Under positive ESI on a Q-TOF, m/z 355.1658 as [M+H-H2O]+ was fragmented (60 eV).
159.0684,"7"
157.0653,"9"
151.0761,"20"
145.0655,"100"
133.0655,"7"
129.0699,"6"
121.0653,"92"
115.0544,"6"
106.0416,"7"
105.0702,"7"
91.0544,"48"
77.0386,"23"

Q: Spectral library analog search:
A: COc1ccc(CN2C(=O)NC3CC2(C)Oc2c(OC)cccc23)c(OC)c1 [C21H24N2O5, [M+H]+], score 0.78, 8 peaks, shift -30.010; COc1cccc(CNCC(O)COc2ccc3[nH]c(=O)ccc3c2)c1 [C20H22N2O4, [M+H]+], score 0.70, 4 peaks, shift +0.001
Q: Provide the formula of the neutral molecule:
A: C20H24N2O5
Q: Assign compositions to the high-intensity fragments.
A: 151.0761 C9H11O2+; 145.0655 C10H9O+; 121.0653 C8H9O+; 91.0544 C7H7+; 77.0386 C6H5+
Q: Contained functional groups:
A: amide, methoxy, secondary amine, benzene ring, piperidine, furan
Q: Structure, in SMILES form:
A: COc1cc(CNC2CCN(C(=O)c3ccoc3)CC2)cc2c1OCCO2
Q: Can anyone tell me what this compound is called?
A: 1-(furan-3-carbonyl)-N-[(8-methoxy-2,3-dihydro-1,4-benzodioxin-6-yl)methyl]piperidin-4-amine
